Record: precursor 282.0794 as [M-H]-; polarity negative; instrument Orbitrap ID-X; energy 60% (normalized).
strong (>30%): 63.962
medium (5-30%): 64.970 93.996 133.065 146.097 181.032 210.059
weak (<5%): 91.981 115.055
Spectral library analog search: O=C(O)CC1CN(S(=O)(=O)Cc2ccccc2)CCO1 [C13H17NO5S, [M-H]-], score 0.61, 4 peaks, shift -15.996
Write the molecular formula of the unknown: C13H17NO4S
Molecular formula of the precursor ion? C13H16NO4S-
Canonical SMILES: CC(C(=O)O)N(C)S(=O)(=O)c1ccc2c(c1)CCC2
